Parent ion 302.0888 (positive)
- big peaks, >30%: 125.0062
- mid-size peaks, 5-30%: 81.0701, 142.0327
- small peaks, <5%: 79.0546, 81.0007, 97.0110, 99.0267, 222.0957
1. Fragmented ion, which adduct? [M+H]+
2. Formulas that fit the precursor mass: C10H12FN5O5 (-2.4 ppm), C13H19NO3S2 (+2.9 ppm), C14H12FN5S (+5.9 ppm), C7H20N5O2PS2 (+6.4 ppm); 41 CHNOPSFCl formulas within 10 ppm
3. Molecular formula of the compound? C13H19NO3S2
4. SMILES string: O=C(NC1CCCC(S(C)(=O)=O)C1)c1sccc1C
5. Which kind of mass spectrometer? Bruker timsTOF Pro 2
6. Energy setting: 40 eV
7. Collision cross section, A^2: 165.3
